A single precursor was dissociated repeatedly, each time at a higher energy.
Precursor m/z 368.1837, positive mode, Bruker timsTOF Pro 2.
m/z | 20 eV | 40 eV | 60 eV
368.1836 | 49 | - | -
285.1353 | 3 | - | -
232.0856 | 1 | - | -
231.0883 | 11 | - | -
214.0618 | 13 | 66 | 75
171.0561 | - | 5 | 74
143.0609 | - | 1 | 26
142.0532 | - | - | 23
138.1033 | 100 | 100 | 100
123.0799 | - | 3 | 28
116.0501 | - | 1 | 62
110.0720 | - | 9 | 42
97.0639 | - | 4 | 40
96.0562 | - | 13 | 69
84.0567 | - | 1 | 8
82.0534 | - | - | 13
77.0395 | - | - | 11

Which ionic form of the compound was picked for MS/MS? [M+H]+. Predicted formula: C18H21N7O2. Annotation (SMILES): Cc1nnc(C(NC(=O)c2cc(C(N)=O)n(-c3ccccc3)n2)C(C)C)[nH]1.
